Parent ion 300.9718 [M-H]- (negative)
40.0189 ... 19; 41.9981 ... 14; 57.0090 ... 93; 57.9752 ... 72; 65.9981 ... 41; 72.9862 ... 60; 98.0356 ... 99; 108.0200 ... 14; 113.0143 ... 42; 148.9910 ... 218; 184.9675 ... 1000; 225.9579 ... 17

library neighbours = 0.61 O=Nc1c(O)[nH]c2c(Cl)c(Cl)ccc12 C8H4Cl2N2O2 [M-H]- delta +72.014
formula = C10H8Cl2N4OS
smiles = c1cc(Cl)c(Cl)cc1NC(=S)NNC(=O)CC#N
name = iKIX1
instrument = Orbitrap ID-X
collision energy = NCE 60%
